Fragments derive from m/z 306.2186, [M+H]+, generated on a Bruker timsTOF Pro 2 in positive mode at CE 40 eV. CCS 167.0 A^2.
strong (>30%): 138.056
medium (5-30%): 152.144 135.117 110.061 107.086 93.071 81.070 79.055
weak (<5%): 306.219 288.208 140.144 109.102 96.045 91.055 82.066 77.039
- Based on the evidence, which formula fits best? C17H27N3O2
- What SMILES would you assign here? Cc1cc(CCC(=O)N2CCCCC2C2(CN)CCC2)no1
